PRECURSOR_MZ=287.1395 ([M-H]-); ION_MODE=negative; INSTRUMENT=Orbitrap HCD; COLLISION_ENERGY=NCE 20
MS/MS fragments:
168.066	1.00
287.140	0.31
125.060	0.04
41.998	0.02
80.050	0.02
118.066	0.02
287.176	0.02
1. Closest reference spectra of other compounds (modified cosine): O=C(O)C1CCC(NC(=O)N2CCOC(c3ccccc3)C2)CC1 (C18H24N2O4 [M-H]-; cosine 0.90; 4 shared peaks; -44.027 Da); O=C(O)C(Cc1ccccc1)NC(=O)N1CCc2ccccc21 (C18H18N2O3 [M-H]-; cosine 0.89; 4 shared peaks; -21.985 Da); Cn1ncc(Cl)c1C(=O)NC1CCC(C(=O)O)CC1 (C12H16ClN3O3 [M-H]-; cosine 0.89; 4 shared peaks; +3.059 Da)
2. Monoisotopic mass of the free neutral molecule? 288.1474
3. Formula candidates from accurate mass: C13H24ClF3O (0.0 ppm), C16H20N2O3 (-2.1 ppm), C9H17FN8O2 (+3.2 ppm); 12 CHNOPSFCl formulas within 5 ppm
4. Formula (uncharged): C16H20N2O3
5. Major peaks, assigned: 168.066 C8H10NO3-; 125.060 C7H9O2-
6. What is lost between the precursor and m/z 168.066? C8H9N
7. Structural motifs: carboxylic acid, urea, benzene ring
8. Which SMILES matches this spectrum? N1(C(=O)NC2(C(=O)O)CCCCC2)CCc2ccccc21
